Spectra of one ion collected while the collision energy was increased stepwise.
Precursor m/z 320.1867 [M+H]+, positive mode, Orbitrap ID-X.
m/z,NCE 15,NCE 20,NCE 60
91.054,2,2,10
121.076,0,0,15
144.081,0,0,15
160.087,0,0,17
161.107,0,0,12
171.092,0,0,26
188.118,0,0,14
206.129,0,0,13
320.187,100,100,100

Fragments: 91.054 C7H7+
Formula: C19H21N5
Smiles: C1CCN(c2c3c(nc4nc(-c5ccc(C)cc5)nn24)CCC3)C1
